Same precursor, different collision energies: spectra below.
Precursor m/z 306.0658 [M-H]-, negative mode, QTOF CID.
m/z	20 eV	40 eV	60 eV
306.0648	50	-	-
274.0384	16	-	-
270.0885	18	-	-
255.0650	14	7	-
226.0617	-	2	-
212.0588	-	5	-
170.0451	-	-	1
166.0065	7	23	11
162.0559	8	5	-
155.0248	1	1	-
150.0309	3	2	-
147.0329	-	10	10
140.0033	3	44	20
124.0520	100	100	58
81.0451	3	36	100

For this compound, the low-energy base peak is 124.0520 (C5H6N3O-) and the high-energy base peak is 81.0451 (C4H5N2-).
Formula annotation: C14H14ClN3O3. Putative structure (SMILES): COc1cccc(Cl)c1CC(=O)Nc1cc(C)[nH]c(=O)n1.
